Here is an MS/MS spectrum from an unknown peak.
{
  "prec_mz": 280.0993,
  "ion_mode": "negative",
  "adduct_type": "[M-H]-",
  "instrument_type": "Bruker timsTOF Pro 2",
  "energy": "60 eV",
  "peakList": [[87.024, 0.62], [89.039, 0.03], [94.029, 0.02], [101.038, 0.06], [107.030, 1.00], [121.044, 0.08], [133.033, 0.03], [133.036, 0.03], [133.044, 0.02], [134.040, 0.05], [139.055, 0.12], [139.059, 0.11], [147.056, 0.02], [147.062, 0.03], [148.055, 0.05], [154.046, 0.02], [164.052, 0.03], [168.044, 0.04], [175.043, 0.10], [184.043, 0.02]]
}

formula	C14H16FNO4
smiles	COCc1cc(C(=O)N(CC(=O)O)C2CC2)ccc1F
